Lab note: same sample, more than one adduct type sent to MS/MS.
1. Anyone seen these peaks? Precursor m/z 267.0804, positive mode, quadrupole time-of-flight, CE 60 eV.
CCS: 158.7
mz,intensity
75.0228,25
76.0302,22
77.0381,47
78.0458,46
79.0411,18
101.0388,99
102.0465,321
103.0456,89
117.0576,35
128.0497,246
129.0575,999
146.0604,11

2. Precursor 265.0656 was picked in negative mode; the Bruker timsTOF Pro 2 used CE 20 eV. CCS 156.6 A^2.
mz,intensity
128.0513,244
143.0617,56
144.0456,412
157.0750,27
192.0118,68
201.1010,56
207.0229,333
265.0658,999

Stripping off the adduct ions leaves 266.0731 from 267.0804 as [M+H]+, 266.0729 from 265.0656 as [M-H]-.
Q: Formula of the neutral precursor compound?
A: C12H14N2O3S
Q: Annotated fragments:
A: from the [M-H]- precursor, 207.0229 C9H7N2O2S-; 192.0118 C9H6NO2S-; 128.0513 C9H6N-
Q: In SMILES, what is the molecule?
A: CC(O)CNS(=O)(=O)c1cccc2ccncc12
